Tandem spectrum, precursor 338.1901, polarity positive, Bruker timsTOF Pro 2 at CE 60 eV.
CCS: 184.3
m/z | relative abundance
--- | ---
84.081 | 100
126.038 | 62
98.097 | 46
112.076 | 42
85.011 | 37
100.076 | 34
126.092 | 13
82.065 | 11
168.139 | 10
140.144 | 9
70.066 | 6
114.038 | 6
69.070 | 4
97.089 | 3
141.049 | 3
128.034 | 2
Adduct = [M+H]+
Formula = C17H27N3O2S
Smiles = Cc1nc(C)c(CNC(=O)C(CC(C)C)N2CCCCC2=O)s1
